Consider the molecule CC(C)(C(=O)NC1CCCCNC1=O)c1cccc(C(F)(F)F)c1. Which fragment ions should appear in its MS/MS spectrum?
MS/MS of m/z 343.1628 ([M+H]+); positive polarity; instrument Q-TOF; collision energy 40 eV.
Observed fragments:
#mz, I(rel)
187.0738, 999
159.0424, 723
84.0812, 344
140.0535, 281
129.1029, 80
73.0110, 32
139.0875, 28
112.0761, 24
CCS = 177.1
